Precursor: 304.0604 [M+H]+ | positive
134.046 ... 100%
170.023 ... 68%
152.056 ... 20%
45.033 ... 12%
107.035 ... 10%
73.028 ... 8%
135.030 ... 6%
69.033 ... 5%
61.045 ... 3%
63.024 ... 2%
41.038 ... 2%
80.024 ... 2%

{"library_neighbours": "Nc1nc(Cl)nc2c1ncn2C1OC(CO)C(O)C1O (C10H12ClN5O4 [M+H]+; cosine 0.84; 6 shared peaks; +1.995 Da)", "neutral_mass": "303.0534", "formula": "C10H11ClFN5O3", "fragments": "170.023 C5H5ClN5+; 134.046 C5H4N5+; 73.028 C3H5O2+; 69.033 C4H5O+; 45.033 C2H5O+", "groups": "alcohol, imidazole, pyrimidine, aryl chloride", "smiles": "Nc1nc(Cl)nc2c1ncn2C1OC(CO)C(O)C1F", "name": "Clofarabine", "instrument": "Orbitrap ID-X", "collision_energy": "60% (normalized)"}
